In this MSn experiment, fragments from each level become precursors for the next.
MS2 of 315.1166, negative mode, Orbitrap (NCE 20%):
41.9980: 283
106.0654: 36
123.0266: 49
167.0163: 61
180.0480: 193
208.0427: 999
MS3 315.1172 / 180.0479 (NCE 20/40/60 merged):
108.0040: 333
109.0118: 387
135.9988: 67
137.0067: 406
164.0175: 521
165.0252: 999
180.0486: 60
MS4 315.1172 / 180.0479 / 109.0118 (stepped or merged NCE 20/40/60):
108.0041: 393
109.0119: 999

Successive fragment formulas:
C17H19N2O2S-, minus C8H9NO gives C9H10NOS-, minus C3H5NO gives C6H5S-
How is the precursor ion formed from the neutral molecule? [M-H]-
What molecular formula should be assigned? C17H20N2O2S
Predicted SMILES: CSc1ccc(C(O)CNC(=O)Nc2ccccc2C)cc1
